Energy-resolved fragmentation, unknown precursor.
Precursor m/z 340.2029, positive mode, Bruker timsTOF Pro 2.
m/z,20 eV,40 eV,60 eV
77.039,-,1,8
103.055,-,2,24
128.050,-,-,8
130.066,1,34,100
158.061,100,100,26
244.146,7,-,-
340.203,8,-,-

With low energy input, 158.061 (C10H8NO+) is the prominent product ion; with high energy input, 130.066 (C9H8N+) is.
1. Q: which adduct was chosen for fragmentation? [M+H]+
2. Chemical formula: C20H25N3O2
3. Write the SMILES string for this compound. Cn1ccc2c(C(=O)N3CCN(C(=O)C4CCCC4)CC3)cccc21
